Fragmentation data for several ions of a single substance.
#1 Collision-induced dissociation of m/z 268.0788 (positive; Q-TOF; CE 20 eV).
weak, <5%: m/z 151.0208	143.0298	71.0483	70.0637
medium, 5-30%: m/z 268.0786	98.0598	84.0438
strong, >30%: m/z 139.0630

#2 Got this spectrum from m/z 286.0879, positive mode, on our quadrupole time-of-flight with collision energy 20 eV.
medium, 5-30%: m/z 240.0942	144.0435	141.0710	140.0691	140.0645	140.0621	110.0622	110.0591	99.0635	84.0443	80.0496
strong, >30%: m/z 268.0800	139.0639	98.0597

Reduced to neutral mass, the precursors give 285.0821 from 268.0788 as [M+H-H2O]+, 285.0806 from 286.0879 as [M+H]+.
1. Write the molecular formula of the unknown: C13H13F2NO4
2. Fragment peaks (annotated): from the [M+H]+ precursor, 268.0800 C13H12F2NO3+; 110.0591 C6H8NO+; 98.0597 C5H8NO+; 84.0443 C4H6NO+; 80.0496 C5H6N+
3. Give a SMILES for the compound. c1cc(F)cc(F)c1OCC(=O)NC1CC(C(=O)O)C1
